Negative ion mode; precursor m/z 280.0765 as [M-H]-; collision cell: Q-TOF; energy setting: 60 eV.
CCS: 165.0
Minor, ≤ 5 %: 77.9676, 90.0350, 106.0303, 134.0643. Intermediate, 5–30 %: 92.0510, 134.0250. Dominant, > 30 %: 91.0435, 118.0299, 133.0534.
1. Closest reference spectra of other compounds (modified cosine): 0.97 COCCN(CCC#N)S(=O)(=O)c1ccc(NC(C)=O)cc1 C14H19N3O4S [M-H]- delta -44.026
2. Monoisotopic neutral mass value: 281.0834
3. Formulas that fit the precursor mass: C6H14F3N3O6 (+1.1 ppm), C12H15N3O3S (+1.3 ppm), C15H11F4N (+3.6 ppm); 33 CHNOPSFCl formulas within 10 ppm
4. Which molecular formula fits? C12H15N3O3S
5. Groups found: amide, nitrile, sulfonamide, benzene ring
6. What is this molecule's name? N-{4-[(1-cyanopropan-2-yl)sulfamoyl]phenyl}acetamide
7. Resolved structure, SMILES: CC(=O)Nc1ccc(S(=O)(=O)NC(C)CC#N)cc1
